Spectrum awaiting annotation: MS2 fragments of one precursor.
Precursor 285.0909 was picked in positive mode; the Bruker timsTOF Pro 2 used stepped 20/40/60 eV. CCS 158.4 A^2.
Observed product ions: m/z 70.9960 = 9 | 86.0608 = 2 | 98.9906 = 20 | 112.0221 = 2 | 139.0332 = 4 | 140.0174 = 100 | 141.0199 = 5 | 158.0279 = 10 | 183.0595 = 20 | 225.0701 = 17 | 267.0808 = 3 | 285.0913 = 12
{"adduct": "[M+H]+", "neutral_mass": "284.0831", "precursor_ion": "C12H17N2O4S+", "fragments": "225.0701 C10H13N2O2S+; 183.0595 C8H11N2OS+; 140.0174 C6H6NOS+", "neutral_losses": "C2H4O2 (acetic acid) to 225.0701", "formula": "C12H16N2O4S", "rdbe": "6", "groups": "carboxylic acid; amide; morpholine; thiazole", "smiles": "Cc1nc(C(=O)N2CCOCC2CC(=O)O)c(C)s1", "name": "2-[4-(2,5-dimethyl-1,3-thiazole-4-carbonyl)morpholin-3-yl]acetic acid"}
